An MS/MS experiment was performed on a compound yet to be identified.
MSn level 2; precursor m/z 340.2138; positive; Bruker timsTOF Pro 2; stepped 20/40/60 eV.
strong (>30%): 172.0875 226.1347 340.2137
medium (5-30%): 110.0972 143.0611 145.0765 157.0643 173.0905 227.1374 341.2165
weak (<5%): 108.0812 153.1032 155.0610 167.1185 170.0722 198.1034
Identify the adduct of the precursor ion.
[M+H]+
So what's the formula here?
C19H25N5O
Proposed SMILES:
Cc1cccc2ncnc(N3CCC(N4CCCC4C(N)=O)CC3)c12
